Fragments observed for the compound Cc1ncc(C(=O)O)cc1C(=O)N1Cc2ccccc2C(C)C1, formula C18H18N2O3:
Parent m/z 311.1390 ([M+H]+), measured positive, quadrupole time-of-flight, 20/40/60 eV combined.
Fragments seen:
x=80.049 y=15 C5H6N+;
x=82.065 y=8 C5H8N+;
x=91.055 y=5 C7H7+;
x=92.050 y=8 C6H6N+;
x=108.045 y=18 C6H6NO+;
x=118.029 y=4 C7H4NO+;
x=120.045 y=8 C7H6NO+;
x=129.069 y=4 C10H9+;
x=130.065 y=9 C9H8N+;
x=131.072 y=7;
x=136.040 y=47 C7H6NO2+;
x=146.097 y=100 C10H12N+;
x=148.112 y=9 C10H14N+;
x=164.035 y=39 C8H6NO3+;
x=166.051 y=86 C8H8NO3+;
x=311.140 y=84 C18H19N2O3+
CCS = 177.6
